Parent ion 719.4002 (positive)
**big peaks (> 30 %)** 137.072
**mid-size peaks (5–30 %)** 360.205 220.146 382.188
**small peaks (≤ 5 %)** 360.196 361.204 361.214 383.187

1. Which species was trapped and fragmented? [2M+H]+
2. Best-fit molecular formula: C18H25N5O3
3. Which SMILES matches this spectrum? CCc1nn(C)cc1C(=O)N1CCCCC1c1nnc(C2CCCO2)o1
4. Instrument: Bruker timsTOF Pro 2
5. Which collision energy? 40 eV
6. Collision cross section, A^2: 269.4
